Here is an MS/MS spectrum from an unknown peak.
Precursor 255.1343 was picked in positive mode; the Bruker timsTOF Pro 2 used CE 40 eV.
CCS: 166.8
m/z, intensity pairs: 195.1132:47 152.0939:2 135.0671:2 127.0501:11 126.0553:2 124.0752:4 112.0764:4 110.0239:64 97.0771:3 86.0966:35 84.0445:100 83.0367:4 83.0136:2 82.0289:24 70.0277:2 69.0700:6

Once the [M+H]+ adduct is accounted for, M = 255.1343 - 1.0073 = 254.1270 Da.
15 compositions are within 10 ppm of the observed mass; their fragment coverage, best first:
C12H18N2O4 +1.4 ppm, 100%
C10H15FN6O -8.3 ppm, 99%
C13H14N6 -3.8 ppm, 58%
C10H20F2N2OS +2.3 ppm, 49%
C9H19FN2O5 -3.1 ppm, 30%
C12H18N2O4 was retained as the molecular formula: +1.4 ppm, RDBE 5, best fragment agreement.
The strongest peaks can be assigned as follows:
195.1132 C10H15N2O2+, loss of C2H4O2
110.0239 C5H4NO2+, loss of C7H15NO2
86.0966 C5H12N+, loss of C7H7NO4
84.0445 C4H6NO+, loss of C8H13NO3
82.0289 C4H4NO+, loss of C8H15NO3
Annotation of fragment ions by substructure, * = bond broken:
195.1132 *C(NC(=O)c1ocnc1C)C(C)(C)C
110.0239 *C(=O)c1ocnc1C
86.0966 *NC(*)C(C)(C)C
84.0445 *c1ocnc1C
Identification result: methyl (2S)-3,3-dimethyl-2-[(4-methyl-1,3-oxazol-5-yl)formamido]butanoate (C12H18N2O4) with SMILES c1(C)ncoc1C(=O)NC(C(=O)OC)C(C)(C)C.
